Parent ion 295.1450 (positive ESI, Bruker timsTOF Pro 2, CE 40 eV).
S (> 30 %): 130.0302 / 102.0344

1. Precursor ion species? [M+H]+
2. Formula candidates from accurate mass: C18H18N2O2 (+3.0 ppm), C15H22N2O2S (-8.4 ppm), C11H23FN4S2 (+9.9 ppm); 24 CHNOPSFCl formulas within 10 ppm
3. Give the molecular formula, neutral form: C18H18N2O2
4. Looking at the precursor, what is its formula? C18H19N2O2+
5. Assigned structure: CC(C)(C)c1ccc(O)c(NC(=O)c2ccc(C#N)cc2)c1
